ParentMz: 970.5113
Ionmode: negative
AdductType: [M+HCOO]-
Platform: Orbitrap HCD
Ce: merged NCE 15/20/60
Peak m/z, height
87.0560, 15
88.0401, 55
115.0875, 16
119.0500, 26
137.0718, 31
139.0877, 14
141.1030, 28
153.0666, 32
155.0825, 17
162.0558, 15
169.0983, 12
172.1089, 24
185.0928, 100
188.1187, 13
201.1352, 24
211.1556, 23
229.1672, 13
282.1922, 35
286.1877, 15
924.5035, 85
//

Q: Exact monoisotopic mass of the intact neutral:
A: 925.5134
Q: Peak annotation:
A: 924.5035 C43H66N13O10-, 185.0928 C8H13N2O3-, 155.0825 C7H11N2O2-, 141.1030 C7H13N2O-, 139.0877 C7H11N2O-, 137.0718 C7H9N2O-, 88.0401 C3H6NO2-, 87.0560 C3H7N2O-
Q: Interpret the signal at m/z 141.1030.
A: C7H13N2O-
Q: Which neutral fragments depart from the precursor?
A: CH2O2 (formic acid from the adduct) to 924.5035
Q: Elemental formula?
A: C43H67N13O10
Q: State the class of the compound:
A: Organic Polymers > Polypeptides
Q: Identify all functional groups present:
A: carboxylic acid, amide, phenol, secondary amine, guanidine, benzene ring, pyrrolidine
Q: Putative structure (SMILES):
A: CCC(C)C(NC(=O)C(Cc1ccc(O)cc1)NC(=O)C(NC(=O)C(CCCN=C(N)N)NC(=O)CNC)C(C)C)C(=O)NC(Cc1cnc[nH]1)C(=O)N1CCCC1C(=O)NC(C)C(=O)O
